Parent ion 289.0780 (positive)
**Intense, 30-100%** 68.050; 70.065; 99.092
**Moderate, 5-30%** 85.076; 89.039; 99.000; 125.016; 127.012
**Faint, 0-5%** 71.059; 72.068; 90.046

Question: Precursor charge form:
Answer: [M+H]+
Question: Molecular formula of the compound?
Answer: C12H17ClN2O2S
Question: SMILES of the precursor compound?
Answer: Cc1ccc(Cl)cc1S(=O)(=O)N(C)C1CCNC1
Question: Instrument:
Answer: Bruker timsTOF Pro 2
Question: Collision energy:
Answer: 60 eV
Question: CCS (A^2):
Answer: 164.5
